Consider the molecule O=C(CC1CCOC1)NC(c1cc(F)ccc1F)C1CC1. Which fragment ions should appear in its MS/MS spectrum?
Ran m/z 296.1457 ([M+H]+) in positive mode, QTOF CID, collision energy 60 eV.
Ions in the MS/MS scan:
peak_mz,I(rel) [%]
77.0391,10
101.0189,3
107.0300,4
119.0328,3
120.0408,2
127.0354,100
139.0350,3
146.0553,3
151.0363,9
164.0430,4
168.0720,5
